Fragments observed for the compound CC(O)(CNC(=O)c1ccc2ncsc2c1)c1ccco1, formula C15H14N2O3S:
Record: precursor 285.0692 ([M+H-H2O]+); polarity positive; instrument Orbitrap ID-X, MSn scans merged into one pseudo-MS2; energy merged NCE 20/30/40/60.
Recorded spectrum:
63.0228 25 (C5H3+),
64.0181 3,
90.0337 30,
106.9949 23,
132.9980 3 (C7H3NS+),
134.0058 68 (C7H4NS+),
152.0163 7,
162.0008 100 (C8H4NOS+),
285.0692 7 (C15H13N2O2S+)
